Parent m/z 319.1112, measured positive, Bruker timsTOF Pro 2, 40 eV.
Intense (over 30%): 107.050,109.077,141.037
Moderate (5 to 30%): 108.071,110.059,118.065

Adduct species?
[M+H]+
Formulas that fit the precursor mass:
C16H18N2O3S (+0.3 ppm), C11H19ClN6OS (+3.0 ppm), C13H25ClF2S2 (-4.7 ppm); 65 CHNOPSFCl formulas within 10 ppm
Candidate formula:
C16H18N2O3S
What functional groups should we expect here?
amide; thioether; benzene ring; furan
Structure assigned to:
N-(3-acetamidophenyl)-2-[(2-methylfuran-3-yl)sulfanyl]propanamide
Suggested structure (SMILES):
CC(=O)Nc1cccc(NC(=O)C(C)Sc2ccoc2C)c1
